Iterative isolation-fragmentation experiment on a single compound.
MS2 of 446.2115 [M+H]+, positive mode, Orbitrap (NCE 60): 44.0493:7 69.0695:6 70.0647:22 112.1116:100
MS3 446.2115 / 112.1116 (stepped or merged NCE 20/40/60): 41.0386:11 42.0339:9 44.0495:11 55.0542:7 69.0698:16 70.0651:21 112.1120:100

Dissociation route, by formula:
C23H32N3O4S+, minus C16H18N2O4S gives C7H14N+
Q: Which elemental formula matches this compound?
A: C23H31N3O4S
Q: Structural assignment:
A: c1(C(=O)OC)sc2nc(C)c3c(c2c1NC(=O)CN1CCC(C)CC1)CC(C)(C)OC3
